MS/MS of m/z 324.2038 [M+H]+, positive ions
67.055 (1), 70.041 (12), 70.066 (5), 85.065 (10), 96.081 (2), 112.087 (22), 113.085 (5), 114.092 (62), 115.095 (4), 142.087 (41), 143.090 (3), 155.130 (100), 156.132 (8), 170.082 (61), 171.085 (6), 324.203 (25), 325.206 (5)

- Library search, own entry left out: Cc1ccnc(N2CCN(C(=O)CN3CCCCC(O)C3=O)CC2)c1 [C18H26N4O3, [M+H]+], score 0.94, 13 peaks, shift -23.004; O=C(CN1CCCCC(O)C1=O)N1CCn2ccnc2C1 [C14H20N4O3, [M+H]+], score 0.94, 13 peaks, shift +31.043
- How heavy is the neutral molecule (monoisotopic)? 323.1957
- Formulas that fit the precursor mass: C12H26FN5O4 (-1.1 ppm), C15H25N5O3 (+2.4 ppm), C15H33NO2S2 (+3.9 ppm), C12H29N5O3S (-8.0 ppm), C13H24F3N5O (+10.0 ppm); 15 CHNOPSFCl formulas within 10 ppm
- State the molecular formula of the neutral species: C15H25N5O3
- Can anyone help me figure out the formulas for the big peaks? 170.082 C8H12NO3+, 155.130 C7H15N4+, 142.087 C7H12NO2+, 114.092 C6H12NO+, 112.087 C5H10N3+, 85.065 C5H9O+, 70.066 C4H8N+, 70.041 C2H4N3+
- Assign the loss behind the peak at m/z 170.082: C7H14N4
- Structural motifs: amide, lactam, alcohol
- What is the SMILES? CC(C)n1cnnc1CN(C)C(=O)CN1CCCCC(O)C1=O
- Instrument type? Bruker timsTOF Pro 2
- Energy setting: stepped 20/40/60 eV
- Collision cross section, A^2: 175.1
